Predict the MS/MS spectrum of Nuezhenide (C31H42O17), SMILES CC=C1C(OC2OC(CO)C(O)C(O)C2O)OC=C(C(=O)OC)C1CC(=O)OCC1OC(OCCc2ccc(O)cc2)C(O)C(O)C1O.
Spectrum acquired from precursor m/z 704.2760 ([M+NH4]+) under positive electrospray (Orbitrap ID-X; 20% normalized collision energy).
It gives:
<pre>
151.0392 143 [C8H7O3+]
165.0549 901 [C9H9O3+]
193.0499 130 [C10H9O4+]
207.0656 182 [C11H11O4+]
211.0606 88 [C10H11O5+]
225.0762 999 [C11H13O5+]
355.1026 96 [C16H19O9+]
369.1184 452 [C17H21O9+]
</pre>
